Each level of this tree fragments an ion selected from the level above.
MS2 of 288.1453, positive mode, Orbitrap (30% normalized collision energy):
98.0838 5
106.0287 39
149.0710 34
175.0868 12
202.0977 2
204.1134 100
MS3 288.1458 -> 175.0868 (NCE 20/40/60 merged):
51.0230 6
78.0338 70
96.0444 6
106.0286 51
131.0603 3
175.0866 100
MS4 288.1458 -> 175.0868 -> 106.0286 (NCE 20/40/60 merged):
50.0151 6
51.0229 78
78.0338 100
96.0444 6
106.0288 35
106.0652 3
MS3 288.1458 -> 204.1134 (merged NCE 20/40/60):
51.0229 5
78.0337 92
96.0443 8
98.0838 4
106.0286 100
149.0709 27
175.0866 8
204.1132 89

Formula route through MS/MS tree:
C14H18N5O2+ -(C4H7N3O)-> C10H11N2O+ -(C4H7N)-> C6H4NO+
C14H18N5O2+ -(C3H4N2O)-> C11H14N3O+
Q: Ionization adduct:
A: [M+H]+
Q: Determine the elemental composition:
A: C14H17N5O2
Q: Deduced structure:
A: Cc1nc(CN2CCN(C(=O)c3cccnc3)CC2)no1
